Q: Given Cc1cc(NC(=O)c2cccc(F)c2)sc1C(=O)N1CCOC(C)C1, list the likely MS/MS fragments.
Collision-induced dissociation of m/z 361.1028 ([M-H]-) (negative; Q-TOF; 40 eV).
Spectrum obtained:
73.9841	25
87.9996	33
95.0304	94 C6H4F-
106.0295	37
110.0074	47 C5H4NS-
111.0146	32 C5H5NS-
130.0331	220
136.9942	29 C6H3NOS-
138.0020	133 C6H4NOS-
154.9969	21
198.0585	35 C9H12NO2S-
216.0288	59 C12H7FNS-
232.0242	59 C12H7FNOS-
233.0304	76
234.0399	209 C12H9FNOS-
238.0789	818
260.0191	43 C13H7FNO2S-
265.0665	67
361.1048	1000 C18H18FN2O3S-
